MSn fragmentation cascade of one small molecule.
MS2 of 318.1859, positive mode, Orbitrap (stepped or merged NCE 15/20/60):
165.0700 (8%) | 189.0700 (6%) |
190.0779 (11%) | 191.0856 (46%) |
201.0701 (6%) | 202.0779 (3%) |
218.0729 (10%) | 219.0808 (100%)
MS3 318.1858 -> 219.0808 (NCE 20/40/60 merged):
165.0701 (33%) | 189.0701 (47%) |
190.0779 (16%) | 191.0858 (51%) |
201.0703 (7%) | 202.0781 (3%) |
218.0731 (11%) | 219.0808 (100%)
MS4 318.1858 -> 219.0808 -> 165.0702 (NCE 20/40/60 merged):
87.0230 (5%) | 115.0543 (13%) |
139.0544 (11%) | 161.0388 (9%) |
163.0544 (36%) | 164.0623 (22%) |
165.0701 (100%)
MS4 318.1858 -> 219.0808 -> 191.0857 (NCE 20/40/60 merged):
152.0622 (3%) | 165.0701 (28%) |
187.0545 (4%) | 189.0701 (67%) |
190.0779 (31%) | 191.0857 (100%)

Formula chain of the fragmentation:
C22H24NO+ -(C6H13N)-> C16H11O+ -(C3H2O)-> C13H9+
C22H24NO+ -(C6H13N)-> C16H11O+ -(CO)-> C15H11+
Precursor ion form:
[M+H]+
Formula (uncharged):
C22H23NO
Enter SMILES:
O=C1C(=Cc2ccccc2)C(NC2CCCCC2)c2ccccc21
Name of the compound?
(E/Z)-BCI
